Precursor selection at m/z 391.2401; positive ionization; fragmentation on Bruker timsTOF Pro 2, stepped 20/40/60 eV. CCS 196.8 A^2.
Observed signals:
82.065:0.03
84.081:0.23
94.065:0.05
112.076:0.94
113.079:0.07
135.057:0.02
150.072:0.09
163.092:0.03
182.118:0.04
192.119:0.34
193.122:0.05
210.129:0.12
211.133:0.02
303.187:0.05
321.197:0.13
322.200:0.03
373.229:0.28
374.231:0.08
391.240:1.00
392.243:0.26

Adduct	[M+H]+
Formula	C22H31FN2O3
Smiles	CC(C)C(=O)N1CCC(C(=O)N2CCC(O)(Cc3cccc(F)c3)CC2)CC1
